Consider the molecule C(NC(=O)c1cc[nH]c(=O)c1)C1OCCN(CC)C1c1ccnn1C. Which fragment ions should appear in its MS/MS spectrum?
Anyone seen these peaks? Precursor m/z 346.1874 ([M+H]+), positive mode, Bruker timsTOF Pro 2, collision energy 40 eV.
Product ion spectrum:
m/e;I
72.081;332
94.029;182
100.076;156
109.076;200
121.076;199
122.024;840
125.071;1000
126.092;702
135.092;135
137.071;216
208.146;122
275.114;154
